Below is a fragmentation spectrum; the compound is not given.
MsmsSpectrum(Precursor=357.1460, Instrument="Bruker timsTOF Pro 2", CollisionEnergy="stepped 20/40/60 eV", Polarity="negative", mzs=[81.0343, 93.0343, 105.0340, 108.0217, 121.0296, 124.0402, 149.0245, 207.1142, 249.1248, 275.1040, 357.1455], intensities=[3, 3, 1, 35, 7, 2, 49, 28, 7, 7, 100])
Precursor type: [M-H]-
What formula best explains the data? C19H22N2O5
Tentative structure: O=C(COc1ccccc1O)N1CCC(NC(=O)c2ccoc2C)CC1
